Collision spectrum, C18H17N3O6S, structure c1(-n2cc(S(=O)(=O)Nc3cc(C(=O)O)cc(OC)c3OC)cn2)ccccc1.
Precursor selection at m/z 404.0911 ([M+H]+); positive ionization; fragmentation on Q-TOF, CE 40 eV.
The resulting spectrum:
136.0400/0.05 (C7H6NO2+)|144.0703/0.12|151.0645/0.03|152.0691/0.07 (C8H10NO2+)|154.0461/0.03|164.0343/0.15 (C8H6NO3+)|179.0526/0.04|179.0568/0.06|180.0639/0.05 (C9H10NO3+)|182.0450/1.00 (C8H8NO4+)
197.0682/0.51 (C9H11NO4+)|221.0889/0.04|278.0963/0.04|295.1091/0.03|306.0890/0.08|322.1142/0.03
CCS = 279.4
